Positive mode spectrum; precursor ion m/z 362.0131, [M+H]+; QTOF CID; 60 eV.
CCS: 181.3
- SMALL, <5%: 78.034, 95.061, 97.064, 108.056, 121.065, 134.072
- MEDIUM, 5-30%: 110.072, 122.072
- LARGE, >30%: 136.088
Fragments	136.088 C7H10N3+; 122.072 C6H8N3+; 110.072 C5H8N3+
Formula	C13H13Cl2N3O3S
Name	3-[(2,4-dichlorophenoxy)methyl]-5H,6H,8H,9H-7lambda6-[1,2,4]triazolo[4,3-d][1,4]thiazepine-7,7-dione
Smiles	O=S1(=O)CCc2nnc(COc3ccc(Cl)cc3Cl)n2CC1
